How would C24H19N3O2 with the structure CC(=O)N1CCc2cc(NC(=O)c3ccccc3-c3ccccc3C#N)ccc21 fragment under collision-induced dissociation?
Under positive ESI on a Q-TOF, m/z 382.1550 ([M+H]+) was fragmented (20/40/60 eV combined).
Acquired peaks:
<productMz>382.1547 340.1445 206.0607 178.0659 177.0576 151.0547</productMz>
<i>10 12 100 47 7 23</i>
<ion>"C24H20N3O2+" "C22H18N3O+" "C14H8NO+" "C13H8N+" "C13H7N+" "C12H7+"</ion>
